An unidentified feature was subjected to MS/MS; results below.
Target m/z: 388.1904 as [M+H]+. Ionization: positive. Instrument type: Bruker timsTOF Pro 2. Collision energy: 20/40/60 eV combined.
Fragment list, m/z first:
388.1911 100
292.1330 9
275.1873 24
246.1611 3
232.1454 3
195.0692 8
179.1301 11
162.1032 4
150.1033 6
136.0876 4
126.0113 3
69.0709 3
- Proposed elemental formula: C20H26ClN5O
- Propose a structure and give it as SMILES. C1CCCC1C(=O)Nc1c[nH]nc1C1CCCN(Cc2ncccc2Cl)C1
